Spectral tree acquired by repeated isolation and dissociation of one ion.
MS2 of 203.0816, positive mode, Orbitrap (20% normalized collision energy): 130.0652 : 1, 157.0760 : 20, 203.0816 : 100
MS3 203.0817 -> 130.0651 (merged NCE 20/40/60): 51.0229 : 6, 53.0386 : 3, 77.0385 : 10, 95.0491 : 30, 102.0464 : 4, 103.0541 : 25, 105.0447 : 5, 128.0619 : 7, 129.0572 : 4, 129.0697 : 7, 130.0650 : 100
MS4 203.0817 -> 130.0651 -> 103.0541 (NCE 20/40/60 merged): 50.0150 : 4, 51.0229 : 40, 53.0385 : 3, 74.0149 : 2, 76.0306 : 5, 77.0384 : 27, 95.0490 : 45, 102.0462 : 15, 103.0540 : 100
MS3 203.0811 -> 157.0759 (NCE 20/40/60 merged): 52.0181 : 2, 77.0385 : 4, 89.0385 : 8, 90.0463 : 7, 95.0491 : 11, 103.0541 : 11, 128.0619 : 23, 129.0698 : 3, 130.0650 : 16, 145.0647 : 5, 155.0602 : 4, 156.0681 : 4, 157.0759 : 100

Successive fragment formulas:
C11H11N2O2+ -(CH2O2)-> C10H9N2+
ADDUCT	[M+H]+
FORMULA	C11H10N2O2
SMILES	O=C(O)Cc1ccc(-n2cccn2)cc1
